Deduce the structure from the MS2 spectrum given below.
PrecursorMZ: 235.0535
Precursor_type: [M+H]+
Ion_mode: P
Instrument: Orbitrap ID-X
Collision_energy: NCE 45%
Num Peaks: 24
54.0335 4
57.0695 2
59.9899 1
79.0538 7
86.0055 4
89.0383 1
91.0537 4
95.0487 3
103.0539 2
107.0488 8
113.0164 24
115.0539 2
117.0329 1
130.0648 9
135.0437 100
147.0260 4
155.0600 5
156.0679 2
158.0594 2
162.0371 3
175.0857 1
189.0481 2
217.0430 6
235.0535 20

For [M+H]+ the neutral molecule weighs 235.0535 - 1.0073 = 234.0462.
13 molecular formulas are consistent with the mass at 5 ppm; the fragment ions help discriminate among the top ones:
C11H10N2O2S -0.3 ppm, 100%
C10H12ClFO3 +1.4 ppm, 28%
C9H12FO4P +2.1 ppm, 77%
C8H8F2N2O4 +4.3 ppm, 67%
Checked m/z 86.0055 again - fits C3H4NS+ under C11H10N2O2S, nothing fits under C9H12FO4P.
Assigned: C11H10N2O2S; ppm error -0.3; rings + double bonds 8.
MS2 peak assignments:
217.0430 C11H9N2OS+, loss of water (H2O)
135.0437 C8H7O2+, loss of C3H4N2S
113.0164 C4H5N2S+, loss of C7H6O2
107.0488 C7H7O+, loss of C4H4N2OS
91.0537 C7H7+, loss of C4H4N2O2S; benzyl/tropylium
86.0055 C3H4NS+, loss of C8H7NO2
79.0538 C6H7+, loss of C5H4N2O2S
Conclusion: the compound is Nc1ncc(Cc2cccc(C(=O)O)c2)s1, formula C11H10N2O2S.
Be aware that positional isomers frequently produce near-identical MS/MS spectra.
